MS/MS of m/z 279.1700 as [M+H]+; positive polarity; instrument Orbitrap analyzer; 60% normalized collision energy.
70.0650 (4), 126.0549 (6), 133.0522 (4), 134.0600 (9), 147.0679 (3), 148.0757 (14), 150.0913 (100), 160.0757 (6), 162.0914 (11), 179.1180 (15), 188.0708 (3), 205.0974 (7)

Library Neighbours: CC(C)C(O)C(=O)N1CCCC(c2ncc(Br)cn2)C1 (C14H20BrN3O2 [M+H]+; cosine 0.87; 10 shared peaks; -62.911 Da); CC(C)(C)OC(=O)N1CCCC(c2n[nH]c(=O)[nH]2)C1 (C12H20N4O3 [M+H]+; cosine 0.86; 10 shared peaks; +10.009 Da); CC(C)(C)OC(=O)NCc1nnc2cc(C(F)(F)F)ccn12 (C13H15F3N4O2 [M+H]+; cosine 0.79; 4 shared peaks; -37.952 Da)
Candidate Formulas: C13H24F2N2S (-0.4 ppm), C15H22N2O3 (-1.1 ppm), C10H23ClN6O (+1.9 ppm), C9H23N6O2P (+2.6 ppm); 6 CHNOPSFCl formulas within 5 ppm
Formula: C15H22N2O3
Fragments: 205.0974 C11H13N2O2+; 179.1180 C10H15N2O+; 162.0914 C10H12NO+; 160.0757 C10H10NO+; 150.0913 C9H12NO+; 148.0757 C9H10NO+; 134.0600 C8H8NO+; 126.0549 C6H8NO2+
Groups: carbamate; pyridine; piperidine
Smiles: c1(C2CCCN(C(=O)OC(C)(C)C)C2)cccc(=O)[nH]1
